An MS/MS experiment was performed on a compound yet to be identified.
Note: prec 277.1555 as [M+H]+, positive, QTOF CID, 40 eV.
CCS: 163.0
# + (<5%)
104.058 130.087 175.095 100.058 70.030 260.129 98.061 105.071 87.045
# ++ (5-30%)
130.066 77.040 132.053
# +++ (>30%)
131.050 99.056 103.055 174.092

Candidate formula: C15H20N2O3. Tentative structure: COC(=O)CCN1CCNC(=O)CC1c1ccccc1. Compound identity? methyl 3-(5-oxo-7-phenyl-1,4-diazepan-1-yl)propanoate.
